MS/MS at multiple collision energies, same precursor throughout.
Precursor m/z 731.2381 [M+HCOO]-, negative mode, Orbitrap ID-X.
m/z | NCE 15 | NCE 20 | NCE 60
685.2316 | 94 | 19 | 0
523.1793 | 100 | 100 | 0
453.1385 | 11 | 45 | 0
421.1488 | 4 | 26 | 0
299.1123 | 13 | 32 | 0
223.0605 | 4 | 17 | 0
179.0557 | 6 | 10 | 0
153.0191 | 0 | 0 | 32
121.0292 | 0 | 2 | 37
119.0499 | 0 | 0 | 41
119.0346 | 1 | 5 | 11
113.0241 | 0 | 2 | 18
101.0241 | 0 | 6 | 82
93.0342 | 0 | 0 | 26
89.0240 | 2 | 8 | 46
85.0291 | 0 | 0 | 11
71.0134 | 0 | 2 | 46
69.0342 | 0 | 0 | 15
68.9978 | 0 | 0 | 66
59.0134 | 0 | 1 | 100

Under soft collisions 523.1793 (C25H31O12-) leads; under hard collisions 59.0134 (C2H3O2-) leads.
{"fragments": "685.2316 C31H41O17-, 523.1793 C25H31O12-, 453.1385 C21H25O11-, 421.1488 C21H25O9-, 299.1123 C14H19O7-, 223.0605 C11H11O5-, 179.0557 C6H11O6-, 153.0191 C7H5O4-", "formula": "C31H42O17", "class": "Lipids and lipid-like molecules > Saccharolipids", "smiles": "CC=C1C(OC2OC(CO)C(O)C(O)C2O)OC=C(C(=O)OC)C1CC(=O)OCC1OC(OCCc2ccc(O)cc2)C(O)C(O)C1O", "name": "Nuezhenide"}
